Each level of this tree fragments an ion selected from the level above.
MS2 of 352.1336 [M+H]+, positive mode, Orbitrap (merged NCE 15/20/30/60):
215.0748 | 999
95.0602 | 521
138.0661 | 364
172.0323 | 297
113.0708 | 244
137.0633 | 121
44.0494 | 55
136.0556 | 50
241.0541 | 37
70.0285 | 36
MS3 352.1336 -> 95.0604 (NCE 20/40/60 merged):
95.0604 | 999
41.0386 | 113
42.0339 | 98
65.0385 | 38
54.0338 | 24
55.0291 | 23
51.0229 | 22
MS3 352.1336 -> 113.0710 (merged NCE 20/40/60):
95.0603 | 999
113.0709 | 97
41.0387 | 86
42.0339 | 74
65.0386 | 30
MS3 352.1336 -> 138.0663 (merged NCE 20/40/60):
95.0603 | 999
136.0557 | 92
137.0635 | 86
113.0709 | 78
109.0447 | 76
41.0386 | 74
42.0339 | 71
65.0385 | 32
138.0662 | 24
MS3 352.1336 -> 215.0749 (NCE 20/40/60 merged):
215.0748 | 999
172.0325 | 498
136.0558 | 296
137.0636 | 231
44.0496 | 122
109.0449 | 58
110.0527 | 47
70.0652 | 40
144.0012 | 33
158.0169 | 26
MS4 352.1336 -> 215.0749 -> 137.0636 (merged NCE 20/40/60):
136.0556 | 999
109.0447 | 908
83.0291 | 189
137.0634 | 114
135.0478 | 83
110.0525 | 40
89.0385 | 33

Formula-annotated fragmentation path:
C16H20ClFN5O+ -(C11H13ClFN3O)-> C5H7N2+
C16H20ClFN5O+ -(C11H11ClFN3)-> C5H9N2O+
C16H20ClFN5O+ -(C10H12ClFN2)-> C6H8N3O+
C16H20ClFN5O+ -(C6H7N3O)-> C10H13ClFN2+ -(C2H5ClN)-> C8H8FN+
Q: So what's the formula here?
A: C16H19ClFN5O
Q: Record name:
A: 4-(2-chloro-4-fluorophenyl)-N-[(3-methyl-1H-pyrazol-5-yl)methyl]piperazine-1-carboxamide
Q: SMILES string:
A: Cc1cc(CNC(=O)N2CCN(c3ccc(F)cc3Cl)CC2)n[nH]1
